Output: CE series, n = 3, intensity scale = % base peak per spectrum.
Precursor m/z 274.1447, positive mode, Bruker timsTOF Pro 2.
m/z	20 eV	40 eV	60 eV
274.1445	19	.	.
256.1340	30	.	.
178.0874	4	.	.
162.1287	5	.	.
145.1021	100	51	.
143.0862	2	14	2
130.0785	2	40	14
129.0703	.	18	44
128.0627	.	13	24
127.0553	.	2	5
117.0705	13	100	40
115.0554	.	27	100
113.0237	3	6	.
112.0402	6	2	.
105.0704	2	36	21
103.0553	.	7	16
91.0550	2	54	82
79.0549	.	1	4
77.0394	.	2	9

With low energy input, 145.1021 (C11H13+) is the prominent product ion; with high energy input, 115.0554 (C9H7+) is.
Question: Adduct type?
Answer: [M+H]+
Question: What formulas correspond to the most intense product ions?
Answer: 256.1340 C16H18NO2+, 145.1021 C11H13+, 143.0862 C11H11+, 130.0785 C10H10+, 129.0703 C10H9+, 128.0627 C10H8+, 117.0705 C9H9+, 115.0554 C9H7+
Question: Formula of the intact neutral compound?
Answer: C16H19NO3
Question: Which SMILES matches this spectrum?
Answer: CC1(c2ccccc2)CC(NC(=O)C2CC2C(=O)O)C1
